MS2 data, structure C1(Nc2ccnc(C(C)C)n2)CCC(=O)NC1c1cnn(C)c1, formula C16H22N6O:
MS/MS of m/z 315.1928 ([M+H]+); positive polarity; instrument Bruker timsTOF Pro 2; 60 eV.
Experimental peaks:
69.0448 <20> 80.0494 <20> 83.0600 <22> 92.0498 <16> 95.0488 <15> 95.0606 <77>
107.0608 <32> 109.0767 <16> 118.0521 <21> 119.0604 <45> 121.0763 <19> 122.0718 <71>
123.0795 <61> 124.0868 <32> 131.0603 <15> 133.0764 <33> 136.0875 <18> 138.1030 <100>
160.0873 <27> 174.1031 <20>
